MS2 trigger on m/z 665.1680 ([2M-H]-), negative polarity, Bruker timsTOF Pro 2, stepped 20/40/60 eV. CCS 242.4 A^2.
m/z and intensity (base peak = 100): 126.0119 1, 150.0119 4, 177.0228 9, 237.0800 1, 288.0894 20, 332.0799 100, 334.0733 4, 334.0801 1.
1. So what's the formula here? C16H16ClN3O3
2. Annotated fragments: 332.0799 C16H15ClN3O3-, 177.0228 C9H6ClN2-
3. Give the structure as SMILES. O=C(O)C1CCCN(C(=O)c2cnn(-c3cccc(Cl)c3)c2)C1
